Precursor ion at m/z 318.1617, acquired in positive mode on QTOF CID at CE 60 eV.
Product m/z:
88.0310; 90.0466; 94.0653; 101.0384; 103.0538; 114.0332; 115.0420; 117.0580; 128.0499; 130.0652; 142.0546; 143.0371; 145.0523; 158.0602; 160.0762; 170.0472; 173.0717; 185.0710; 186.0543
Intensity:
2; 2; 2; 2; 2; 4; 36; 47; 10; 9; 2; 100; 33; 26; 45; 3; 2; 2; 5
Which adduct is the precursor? [M+H]+
Elemental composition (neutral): C17H20FN3O2
MS2 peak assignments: 160.0762 C10H10NO+, 158.0602 C10H8NO+, 145.0523 C9H7NO+, 143.0371 C9H5NO+, 130.0652 C9H8N+, 128.0499 C9H6N+, 117.0580 C5H8FNO+, 115.0420 C8H5N+
Report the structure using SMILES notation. COc1cnc2ccccc2c1C(=O)N1CCNCC(C)(F)C1
